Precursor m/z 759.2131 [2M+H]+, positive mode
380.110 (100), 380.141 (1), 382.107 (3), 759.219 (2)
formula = C17H21N3O3S2
instrument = Bruker timsTOF Pro 2
collision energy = 20 eV
ccs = 266.4
